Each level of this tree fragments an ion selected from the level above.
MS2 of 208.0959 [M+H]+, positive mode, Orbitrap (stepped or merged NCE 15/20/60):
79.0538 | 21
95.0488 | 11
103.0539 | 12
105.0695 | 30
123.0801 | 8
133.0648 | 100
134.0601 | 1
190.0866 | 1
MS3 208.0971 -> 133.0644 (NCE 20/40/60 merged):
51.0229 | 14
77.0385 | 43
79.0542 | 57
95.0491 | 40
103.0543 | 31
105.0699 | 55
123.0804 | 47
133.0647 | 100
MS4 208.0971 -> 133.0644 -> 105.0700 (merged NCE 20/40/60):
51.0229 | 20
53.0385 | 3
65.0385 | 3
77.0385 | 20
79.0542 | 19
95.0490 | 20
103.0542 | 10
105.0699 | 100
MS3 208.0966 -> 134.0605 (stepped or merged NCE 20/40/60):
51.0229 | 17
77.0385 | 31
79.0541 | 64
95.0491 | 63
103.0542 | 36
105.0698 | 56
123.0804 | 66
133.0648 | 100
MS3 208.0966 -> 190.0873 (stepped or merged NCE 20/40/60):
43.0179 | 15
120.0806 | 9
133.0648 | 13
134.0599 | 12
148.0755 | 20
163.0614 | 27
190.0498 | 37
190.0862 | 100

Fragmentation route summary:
C11H14NO3+ -(C2H5NO2)-> C9H9O+ -(CO)-> C8H9+
C11H14NO3+ -(C3H6O2)-> C8H8NO+
C11H14NO3+ -(H2O)-> C11H12NO2+
Top-ranked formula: C11H13NO3. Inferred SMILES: C(NC(=O)c1cc(C)cc(C)c1)C(=O)O.
